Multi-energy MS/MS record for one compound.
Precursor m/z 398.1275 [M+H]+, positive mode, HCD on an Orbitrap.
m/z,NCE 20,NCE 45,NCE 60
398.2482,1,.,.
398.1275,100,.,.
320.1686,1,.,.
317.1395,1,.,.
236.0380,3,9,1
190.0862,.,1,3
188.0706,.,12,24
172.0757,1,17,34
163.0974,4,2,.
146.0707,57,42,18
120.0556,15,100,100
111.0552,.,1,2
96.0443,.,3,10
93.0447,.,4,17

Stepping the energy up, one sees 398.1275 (C19H20N5O3S+) lose its lead to 120.0556 (C6H6N3+).
Peak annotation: 172.0757 C11H10NO+; 146.0707 C8H8N3+; 120.0556 C6H6N3+
So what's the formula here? C19H19N5O3S
Proposed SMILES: c1c(S(=O)(=O)NC(C)c2nnc3ccccn23)cc2c3c1CC(=O)N3CCC2
